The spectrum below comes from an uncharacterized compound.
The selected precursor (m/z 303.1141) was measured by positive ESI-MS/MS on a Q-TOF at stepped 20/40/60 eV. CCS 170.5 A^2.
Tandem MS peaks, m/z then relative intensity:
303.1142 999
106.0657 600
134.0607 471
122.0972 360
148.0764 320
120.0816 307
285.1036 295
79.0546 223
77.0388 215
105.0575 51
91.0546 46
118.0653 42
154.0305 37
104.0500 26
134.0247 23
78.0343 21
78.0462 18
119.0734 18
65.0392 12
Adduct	[M+H]+
Formula	C16H15FN2O3
Groups	carboxylic acid; amide; aniline nitrogen; benzene ring; aryl fluoride
Smiles	C(=O)(O)c1cc(NC(=O)c2cccc(N(C)C)c2)ccc1F
Name	5-[3-(dimethylamino)benzamido]-2-fluorobenzoic acid
